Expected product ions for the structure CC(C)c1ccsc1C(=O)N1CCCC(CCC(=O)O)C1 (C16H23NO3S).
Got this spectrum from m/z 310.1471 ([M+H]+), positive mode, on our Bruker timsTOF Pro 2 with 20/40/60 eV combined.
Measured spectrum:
**HIGH (over 30%)** 153.038 [C8H9OS+]
**MID (5 to 30%)** 91.054 [C7H7+] 97.011 125.043 [C7H9S+] 135.027 [C8H7S+] 155.034 310.148 [C16H24NO3S+]
**LOW (up to 5%)** 95.086 [C7H11+] 110.990 [C5H3OS+] 120.057 [C8H8O+] 125.006
CCS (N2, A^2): 169.4
